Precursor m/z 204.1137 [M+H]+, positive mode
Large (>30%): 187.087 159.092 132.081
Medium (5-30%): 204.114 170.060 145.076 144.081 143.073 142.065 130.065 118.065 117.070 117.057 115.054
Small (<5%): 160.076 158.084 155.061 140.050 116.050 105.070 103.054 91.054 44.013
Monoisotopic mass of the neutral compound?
203.1059
Which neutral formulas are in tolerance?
C11H13N3O (+2.8 ppm), C8H14FN3O2 (-2.9 ppm)
What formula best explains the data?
C11H13N3O
Fragment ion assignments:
187.087 C11H11N2O+, 159.092 C10H11N2+, 144.081 C10H10N+, 142.065 C10H8N+, 132.081 C9H10N+, 130.065 C9H8N+, 117.057 C8H7N+, 115.054 C9H7+
Hydrogen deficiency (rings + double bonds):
7
What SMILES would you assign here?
NC(=O)C(N)Cc1c[nH]c2ccccc12
Which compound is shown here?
L-Tryptophanamide
MS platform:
Orbitrap ID-X
CE:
stepped or merged NCE 15/20/60
